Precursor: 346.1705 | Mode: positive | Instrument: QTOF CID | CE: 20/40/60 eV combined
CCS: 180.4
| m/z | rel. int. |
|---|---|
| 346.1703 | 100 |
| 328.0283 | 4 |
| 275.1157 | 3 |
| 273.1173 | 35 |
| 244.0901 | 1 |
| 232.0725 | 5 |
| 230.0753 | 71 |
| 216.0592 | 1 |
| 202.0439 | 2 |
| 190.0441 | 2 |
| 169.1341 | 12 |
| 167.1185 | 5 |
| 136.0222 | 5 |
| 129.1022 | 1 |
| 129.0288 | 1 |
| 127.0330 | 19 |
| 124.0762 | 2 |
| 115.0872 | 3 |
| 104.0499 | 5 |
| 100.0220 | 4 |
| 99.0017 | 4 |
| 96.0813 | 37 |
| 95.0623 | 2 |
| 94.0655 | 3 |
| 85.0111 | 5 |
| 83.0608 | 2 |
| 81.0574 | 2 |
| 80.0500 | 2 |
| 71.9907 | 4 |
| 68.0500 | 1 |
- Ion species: [M+H]+
- Chemical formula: C17H23N5OS
- Inferred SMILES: N(C)(C)C(=O)CN1CCC(Nc2nc(-c3ccccc3)ns2)CC1
